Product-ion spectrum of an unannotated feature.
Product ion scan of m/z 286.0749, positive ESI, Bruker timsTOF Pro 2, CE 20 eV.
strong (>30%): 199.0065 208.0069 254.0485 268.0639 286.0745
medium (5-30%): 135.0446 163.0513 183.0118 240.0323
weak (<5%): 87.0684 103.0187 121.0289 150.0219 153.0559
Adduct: [M+H]+
Formula: C12H15NO5S
Groups: ester, amide, methoxy, benzene ring
Smiles: CCNC(=O)CS(=O)(=O)c1ccc(C(=O)OC)cc1
